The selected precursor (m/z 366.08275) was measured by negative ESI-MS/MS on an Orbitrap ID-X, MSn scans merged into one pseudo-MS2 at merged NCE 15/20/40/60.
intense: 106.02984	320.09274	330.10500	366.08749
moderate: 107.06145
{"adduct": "[M+Cl]-", "formula": "C17H15F2N3O2", "precursor_ion": "C17H15ClF2N3O2-", "rdbe": "11", "smiles": "c1ncc2ccc(C(=O)NC(C)c3cccc(OC(F)F)c3)cn12"}
